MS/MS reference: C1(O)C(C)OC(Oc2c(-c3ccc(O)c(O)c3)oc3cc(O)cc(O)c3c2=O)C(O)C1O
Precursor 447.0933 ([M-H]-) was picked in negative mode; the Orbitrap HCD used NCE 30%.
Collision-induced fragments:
151.004 2 C7H3O4-
178.998 3
284.031 3 C15H8O6-
285.039 3 C15H9O6-
300.026 98 C15H8O7-
301.034 100 C15H9O7-
447.091 10 C21H19O11-
